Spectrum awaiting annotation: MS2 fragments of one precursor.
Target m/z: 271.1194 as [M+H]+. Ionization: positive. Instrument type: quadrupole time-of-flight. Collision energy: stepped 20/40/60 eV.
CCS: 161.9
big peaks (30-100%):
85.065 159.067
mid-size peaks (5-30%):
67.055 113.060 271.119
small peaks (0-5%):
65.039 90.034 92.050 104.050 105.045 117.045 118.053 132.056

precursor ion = C14H15N4O2+
formula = C14H14N4O2
groups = benzene ring, pyrazole
smiles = c1ccc2c(-c3noc(C4CCOCC4)n3)n[nH]c2c1
